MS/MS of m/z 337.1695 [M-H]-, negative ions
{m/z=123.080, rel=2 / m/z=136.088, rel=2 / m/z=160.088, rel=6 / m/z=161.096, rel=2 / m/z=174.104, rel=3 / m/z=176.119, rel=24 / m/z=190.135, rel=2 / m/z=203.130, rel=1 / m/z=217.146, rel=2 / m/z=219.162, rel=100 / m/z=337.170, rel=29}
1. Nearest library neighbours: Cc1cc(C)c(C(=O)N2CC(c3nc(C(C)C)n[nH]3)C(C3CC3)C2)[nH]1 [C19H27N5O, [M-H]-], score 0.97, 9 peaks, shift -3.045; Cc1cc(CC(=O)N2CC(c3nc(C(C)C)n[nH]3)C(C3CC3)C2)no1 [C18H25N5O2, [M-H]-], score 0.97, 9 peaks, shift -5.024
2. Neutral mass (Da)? 338.1776
3. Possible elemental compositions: C13H24F2N4O4 (+0.6 ppm), C16H26N4O2S (-2.6 ppm), C11H24ClFN8O (+6.5 ppm), C19H22N4O2 (+7.4 ppm); 39 CHNOPSFCl formulas within 10 ppm
4. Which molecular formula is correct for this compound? C16H26N4O2S
5. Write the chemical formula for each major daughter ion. 219.162 C12H19N4-, 176.119 C10H14N3-, 174.104 C10H12N3-, 160.088 C9H10N3-
6. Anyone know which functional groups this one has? sulfonamide; pyrrolidine
7. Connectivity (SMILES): C=CCCS(=O)(=O)N1CC(c2nc(C(C)C)n[nH]2)C(C2CC2)C1
8. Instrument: Bruker timsTOF Pro 2
9. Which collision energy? 20/40/60 eV combined
10. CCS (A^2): 191.3
